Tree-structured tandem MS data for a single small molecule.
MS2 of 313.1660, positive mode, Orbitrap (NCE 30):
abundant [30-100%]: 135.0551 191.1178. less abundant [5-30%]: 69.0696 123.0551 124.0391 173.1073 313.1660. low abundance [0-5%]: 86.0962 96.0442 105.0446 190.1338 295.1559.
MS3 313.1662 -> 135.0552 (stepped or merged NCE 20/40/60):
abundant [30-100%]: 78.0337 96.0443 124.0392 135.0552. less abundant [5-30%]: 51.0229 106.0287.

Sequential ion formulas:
C17H21N4O2+ -(C10H14N2O)-> C7H7N2O+
{"adduct": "[M+H]+", "formula": "C17H20N4O2", "smiles": "O=C(NCCCCCNC(=O)c1ccccn1)c1ccccn1", "name": "N,N'-pentane-1,5-diyldipyridine-2-carboxamide"}
